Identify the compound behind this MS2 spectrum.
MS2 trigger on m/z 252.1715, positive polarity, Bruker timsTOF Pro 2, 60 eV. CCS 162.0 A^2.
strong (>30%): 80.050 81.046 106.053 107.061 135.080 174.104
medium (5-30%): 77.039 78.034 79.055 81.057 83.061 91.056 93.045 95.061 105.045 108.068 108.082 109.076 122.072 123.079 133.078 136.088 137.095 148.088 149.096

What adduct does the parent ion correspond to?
[M+H]+
Which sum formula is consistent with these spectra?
C13H21N3O2
Report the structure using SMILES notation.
COCc1nc(C)cc(NCCC2CCOC2)n1
